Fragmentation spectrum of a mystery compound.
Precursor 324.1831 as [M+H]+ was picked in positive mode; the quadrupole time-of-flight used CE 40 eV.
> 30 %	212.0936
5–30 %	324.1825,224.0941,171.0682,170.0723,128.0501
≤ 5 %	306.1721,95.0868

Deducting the [M+H]+ adduct from the precursor gives 324.1831 - 1.0073 = 323.1758 Da.
Filtering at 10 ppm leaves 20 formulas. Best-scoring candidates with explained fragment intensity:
C16H26N3O2P -1.4 ppm, 96%
C15H30FNOS2 +1.7 ppm, 90%
C17H26ClN3O -1.9 ppm, 90%
C18H21N5O +3.8 ppm, 100%
C17H25NO5 +7.9 ppm, 83%
Fragment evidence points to C18H21N5O; deviation +3.8 ppm, 11 rings plus double bonds.
Diagnostic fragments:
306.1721 C18H20N5+, loss of water (H2O)
224.0941 C12H10N5+, loss of C6H12O
212.0936 C11H10N5+, loss of C7H12O
171.0682 C9H7N4+, loss of C9H15NO
Portions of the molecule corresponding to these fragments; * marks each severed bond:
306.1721 *CC1CCN(c2cc(-c3ccccc3)nc3ncnn23)C(C)C1
224.0941 *CN(*)c1cc(-c2ccccc2)nc2ncnn12
Record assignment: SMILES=CC1CC(CO)CCN1c1cc(-c2ccccc2)nc2ncnn12; formula=C18H21N5O
